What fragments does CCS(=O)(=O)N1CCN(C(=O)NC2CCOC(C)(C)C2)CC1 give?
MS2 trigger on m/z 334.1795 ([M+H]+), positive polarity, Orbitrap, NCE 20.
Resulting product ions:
Mass:
69.0696 95.0852 113.0958 179.0846 222.0906 248.1063 278.1170 334.1791
intensity:
0.05 0.34 0.09 0.86 1.00 0.09 0.05 0.07
